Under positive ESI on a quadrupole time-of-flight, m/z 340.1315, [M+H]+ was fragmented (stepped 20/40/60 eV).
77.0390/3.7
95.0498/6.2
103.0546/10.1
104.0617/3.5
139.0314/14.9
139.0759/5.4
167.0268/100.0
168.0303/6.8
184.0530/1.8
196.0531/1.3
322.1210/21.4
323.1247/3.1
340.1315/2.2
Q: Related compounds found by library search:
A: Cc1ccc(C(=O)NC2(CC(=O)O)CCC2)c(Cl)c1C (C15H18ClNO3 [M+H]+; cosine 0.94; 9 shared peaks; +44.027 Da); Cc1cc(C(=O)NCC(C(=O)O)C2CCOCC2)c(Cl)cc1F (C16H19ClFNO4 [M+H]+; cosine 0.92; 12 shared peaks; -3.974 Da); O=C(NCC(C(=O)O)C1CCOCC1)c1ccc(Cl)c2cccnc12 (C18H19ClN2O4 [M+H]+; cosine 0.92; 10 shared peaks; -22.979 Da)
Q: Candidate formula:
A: C17H22ClNO4
Q: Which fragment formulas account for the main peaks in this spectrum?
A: 322.1210 C17H21ClNO3+, 167.0268 C9H8ClO+, 139.0314 C8H8Cl+
Q: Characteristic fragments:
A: 77.0390 = phenyl
Q: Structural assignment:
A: Cc1cc(Cl)c(C(=O)NCC(C(=O)O)C2CCOCC2)cc1C
